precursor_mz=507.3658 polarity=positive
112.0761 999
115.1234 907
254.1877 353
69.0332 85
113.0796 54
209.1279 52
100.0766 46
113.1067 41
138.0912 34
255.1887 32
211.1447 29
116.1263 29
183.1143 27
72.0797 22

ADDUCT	[2M+H]+
FORMULA	C13H23N3O2
GROUPS	amide, lactam, tertiary amine, piperazine
NAME	(4S,6S)-6-(4-ethylpiperazine-1-carbonyl)-4-methylpiperidin-2-one
SMILES	CCN1CCN(C(=O)C2CC(C)CC(=O)N2)CC1
INSTRUMENT	Bruker timsTOF Pro 2
COLLISION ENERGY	60 eV
CCS	227.5
